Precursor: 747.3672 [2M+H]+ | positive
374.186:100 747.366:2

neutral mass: 373.1790
formula: C23H23N3O2
precursor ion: C46H47N6O4+
rdbe: 14
instrument: Bruker timsTOF Pro 2
collision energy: 20 eV
ccs: 263.8
